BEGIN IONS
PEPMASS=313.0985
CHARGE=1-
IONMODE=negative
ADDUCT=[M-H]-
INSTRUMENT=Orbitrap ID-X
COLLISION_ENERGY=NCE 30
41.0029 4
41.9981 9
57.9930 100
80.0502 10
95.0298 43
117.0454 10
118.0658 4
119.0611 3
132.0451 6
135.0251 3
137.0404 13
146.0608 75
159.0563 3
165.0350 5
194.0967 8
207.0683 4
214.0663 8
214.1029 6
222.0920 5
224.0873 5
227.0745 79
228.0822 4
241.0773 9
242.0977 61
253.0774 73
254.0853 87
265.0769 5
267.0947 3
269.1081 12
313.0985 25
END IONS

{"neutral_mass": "314.1067", "precursor_ion": "C17H14FN2O3-", "fragments": "254.0853 C15H11FN2O-, 253.0774 C15H10FN2O-, 242.0977 C15H13FNO-, 95.0298 C6H4F-, 57.9930 CNO2-", "diagnostic_ions": "41.9981 = cyanate", "formula": "C17H15FN2O3", "rdbe": "11", "groups": "amide, ketone, benzene ring, aryl fluoride", "smiles": "Cn1cc(C=CC(=O)c2cccc(F)c2)cc1C=CC(=O)NO"}
